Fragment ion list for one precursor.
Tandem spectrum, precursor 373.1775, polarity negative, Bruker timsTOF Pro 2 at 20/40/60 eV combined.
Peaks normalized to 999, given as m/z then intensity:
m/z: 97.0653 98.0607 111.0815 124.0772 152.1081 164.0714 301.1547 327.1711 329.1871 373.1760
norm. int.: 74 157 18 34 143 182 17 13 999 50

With [M-H]- as the ion type, we get M = 373.1775 + 1.0073 = 374.1848.
75 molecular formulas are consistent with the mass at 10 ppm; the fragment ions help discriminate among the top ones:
C20H26N2O5 +1.6 ppm, 100%
C18H28F2N2O2S +2.2 ppm, 100%
C15H27ClN6O3 +3.9 ppm, 100%
C14H27N6O4P +4.4 ppm, 100%
C18H23FN6O2 -5.0 ppm, 100%
Coverage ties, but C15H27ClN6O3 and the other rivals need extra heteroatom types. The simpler C20H26N2O5 is right (+1.6 ppm; RDBE 9).
Sub-formulas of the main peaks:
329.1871 C19H25N2O3-, loss of carbon dioxide (CO2)
164.0714 C9H10NO2-, loss of C11H15NO3
152.1081 C9H14NO-, loss of C11H11NO4
124.0772 C7H10NO-, loss of C13H15NO4
98.0607 C5H8NO-, loss of C15H17NO4
97.0653 C6H9O-, loss of C14H16N2O4
Structural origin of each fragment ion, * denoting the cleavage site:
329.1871 *C1(C(=O)NC2CCN(C(=O)c3ccc(OCC)cc3)CC2)CCC1
164.0714 *N(*)C(=O)c1ccc(OCC)cc1
98.0607 *NC(=O)C1(*)CCC1
Taken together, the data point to c1cc(OCC)ccc1C(=O)N1CCC(NC(=O)C2(C(=O)O)CCC2)CC1 (C20H26N2O5).
